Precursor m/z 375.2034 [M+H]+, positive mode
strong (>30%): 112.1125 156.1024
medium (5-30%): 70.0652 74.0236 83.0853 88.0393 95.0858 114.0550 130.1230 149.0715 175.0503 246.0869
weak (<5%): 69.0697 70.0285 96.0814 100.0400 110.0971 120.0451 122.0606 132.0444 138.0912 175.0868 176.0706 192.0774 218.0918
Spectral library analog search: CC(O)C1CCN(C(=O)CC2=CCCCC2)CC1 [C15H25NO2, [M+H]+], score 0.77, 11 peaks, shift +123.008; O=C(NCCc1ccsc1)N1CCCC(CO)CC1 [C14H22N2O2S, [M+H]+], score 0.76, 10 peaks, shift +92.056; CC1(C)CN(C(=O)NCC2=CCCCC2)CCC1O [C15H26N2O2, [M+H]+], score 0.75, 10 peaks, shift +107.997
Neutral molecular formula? C19H26N4O4
Identify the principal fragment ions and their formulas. 175.0503 C9H7N2O2+, 156.1024 C8H14NO2+, 130.1230 C7H16NO+, 112.1125 C7H14N+, 95.0858 C7H11+
Loss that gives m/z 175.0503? C10H20N2O2
How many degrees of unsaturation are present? 9
Functional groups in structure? alcohol; methoxy; urea; benzene ring; piperidine
Predicted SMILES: COc1ccccc1-c1noc(C(C)NC(=O)N2CCC(C(C)O)CC2)n1
Which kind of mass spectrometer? Bruker timsTOF Pro 2
Collision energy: 40 eV
CCS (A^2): 192.4
